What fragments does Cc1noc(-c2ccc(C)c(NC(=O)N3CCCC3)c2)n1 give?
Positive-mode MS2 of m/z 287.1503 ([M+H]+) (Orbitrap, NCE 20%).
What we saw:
# ProductMz | Height | Ion
72.0806 | 100 | C4H10N+
98.0599 | 23 | C5H8NO+
160.0393 | 3 | 
216.0769 | 20 | C11H10N3O2+
287.1504 | 44 | C15H19N4O2+
